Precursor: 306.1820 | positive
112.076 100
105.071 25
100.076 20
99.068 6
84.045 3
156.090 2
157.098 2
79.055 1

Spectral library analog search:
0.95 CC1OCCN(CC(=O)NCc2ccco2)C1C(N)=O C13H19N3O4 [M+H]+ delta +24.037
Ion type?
[M+H]+
Suggest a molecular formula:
C16H23N3O3
What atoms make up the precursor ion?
C16H24N3O3+
Give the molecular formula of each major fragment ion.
112.076 C6H10NO+, 105.071 C8H9+, 100.076 C5H10NO+, 99.068 C5H9NO+
Fingerprint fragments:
100.076 = methylene-morpholinium
Translate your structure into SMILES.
C1CN(CC(=O)NCc2ccc(C)cc2)C(C(N)=O)C(C)O1
Instrument:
Bruker timsTOF Pro 2
Which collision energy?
40 eV
Collision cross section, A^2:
177.2
